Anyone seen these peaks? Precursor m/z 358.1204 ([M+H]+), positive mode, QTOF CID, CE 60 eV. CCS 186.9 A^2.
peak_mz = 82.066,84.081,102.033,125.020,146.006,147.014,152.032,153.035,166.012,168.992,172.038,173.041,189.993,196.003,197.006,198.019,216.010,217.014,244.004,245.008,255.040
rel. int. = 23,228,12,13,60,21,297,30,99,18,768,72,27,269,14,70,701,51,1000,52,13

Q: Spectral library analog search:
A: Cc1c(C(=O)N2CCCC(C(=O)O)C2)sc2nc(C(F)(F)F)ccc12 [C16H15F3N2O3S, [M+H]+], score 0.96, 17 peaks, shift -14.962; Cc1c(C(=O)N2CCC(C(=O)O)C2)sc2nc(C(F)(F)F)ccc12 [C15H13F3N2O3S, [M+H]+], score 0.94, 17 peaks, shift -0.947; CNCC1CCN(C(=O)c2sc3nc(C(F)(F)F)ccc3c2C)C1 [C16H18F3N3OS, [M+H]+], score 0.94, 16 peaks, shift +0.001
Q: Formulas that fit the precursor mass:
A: C16H18F3N3OS (+2.4 ppm), C16H21F2N3S2 (-3.8 ppm), C10H21ClFN7O2S (-5.3 ppm), C14H22ClF2NO5 (-6.5 ppm); 89 CHNOPSFCl formulas within 10 ppm
Q: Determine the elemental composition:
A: C16H18F3N3OS
Q: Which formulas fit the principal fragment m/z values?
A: 244.004 C10H5F3NOS+, 216.010 C9H5F3NS+, 196.003 C9H4F2NS+
Q: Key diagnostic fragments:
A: 84.081 = tetrahydropyridinium (piperidine type)
Q: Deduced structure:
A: Cc1c(C(=O)N(C)C2CCNCC2)sc2nc(C(F)(F)F)ccc12
Q: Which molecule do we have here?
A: N,3-dimethyl-N-(piperidin-4-yl)-6-(trifluoromethyl)thieno[2,3-b]pyridine-2-carboxamide
